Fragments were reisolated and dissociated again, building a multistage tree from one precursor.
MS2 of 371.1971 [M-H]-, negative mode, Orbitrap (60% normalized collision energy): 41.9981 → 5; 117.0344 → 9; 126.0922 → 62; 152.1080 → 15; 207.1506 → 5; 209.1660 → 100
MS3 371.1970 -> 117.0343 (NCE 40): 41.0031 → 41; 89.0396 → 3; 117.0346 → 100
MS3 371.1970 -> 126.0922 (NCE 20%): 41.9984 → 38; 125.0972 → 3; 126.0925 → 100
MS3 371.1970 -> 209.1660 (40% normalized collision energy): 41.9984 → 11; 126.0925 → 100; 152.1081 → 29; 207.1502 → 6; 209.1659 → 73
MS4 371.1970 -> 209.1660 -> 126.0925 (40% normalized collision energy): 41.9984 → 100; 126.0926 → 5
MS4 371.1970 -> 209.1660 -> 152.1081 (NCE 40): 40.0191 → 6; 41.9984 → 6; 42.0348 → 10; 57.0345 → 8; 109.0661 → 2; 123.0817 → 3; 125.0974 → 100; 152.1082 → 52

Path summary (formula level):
C21H27N2O4- -(C13H22N2O3)-> C8H5O-
C21H27N2O4- -(C14H15NO3)-> C7H12NO-
C21H27N2O4- -(C9H6O3)-> C12H21N2O- -(C5H9N)-> C7H12NO-
C21H27N2O4- -(C9H6O3)-> C12H21N2O- -(C3H7N)-> C9H14NO-
FORMULA	C21H28N2O4
SMILES	c1cc(CC(=O)N2CCC(NC(=O)C3CCCCC3)CC2)ccc1C(=O)O
